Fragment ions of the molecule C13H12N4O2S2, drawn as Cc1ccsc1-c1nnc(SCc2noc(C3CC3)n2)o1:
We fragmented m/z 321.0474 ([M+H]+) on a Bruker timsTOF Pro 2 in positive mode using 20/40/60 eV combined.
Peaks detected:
68.051 [0.12]; 69.035 [0.13]; 97.011 [0.08]; 100.022 [0.30]; 122.007 [0.59]; 123.014 [0.87]; 124.022 [0.49]; 125.008 [0.27];
155.028 [0.47]; 165.012 [0.69]; 199.000 [0.16]; 321.048 [1.00]
